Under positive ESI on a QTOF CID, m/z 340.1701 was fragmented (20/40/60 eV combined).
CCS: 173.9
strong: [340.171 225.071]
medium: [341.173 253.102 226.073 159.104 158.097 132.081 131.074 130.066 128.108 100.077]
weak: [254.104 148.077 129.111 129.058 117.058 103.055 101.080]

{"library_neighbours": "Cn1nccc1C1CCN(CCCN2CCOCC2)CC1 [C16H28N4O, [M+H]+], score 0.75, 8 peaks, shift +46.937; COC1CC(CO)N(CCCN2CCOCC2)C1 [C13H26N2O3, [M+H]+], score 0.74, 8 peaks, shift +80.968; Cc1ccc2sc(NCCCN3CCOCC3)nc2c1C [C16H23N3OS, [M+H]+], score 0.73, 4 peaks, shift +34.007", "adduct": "[M+H]+", "candidate_formulas": "C16H25N3O3S (+3.4 ppm), C12H25N3O8 (-4.0 ppm), C21H25NOS (-8.4 ppm); 40 CHNOPSFCl formulas within 10 ppm", "formula": "C16H25N3O3S", "fragments": "225.071 C10H13N2O2S+; 128.108 C7H14NO+; 100.077 C5H10NO+", "smiles": "CNS(=O)(=O)c1ccc2c(c1)N(CCCN1CCOCC1)CC2"}
